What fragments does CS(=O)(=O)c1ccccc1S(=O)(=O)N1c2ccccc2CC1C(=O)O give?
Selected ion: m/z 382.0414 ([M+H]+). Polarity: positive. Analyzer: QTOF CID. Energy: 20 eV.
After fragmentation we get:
<peaks>
117.058 7 C8H7N+,
118.065 25 C8H8N+,
160.077 6,
160.081 3,
163.063 100,
272.076 61,
272.110 5,
304.080 7
</peaks>
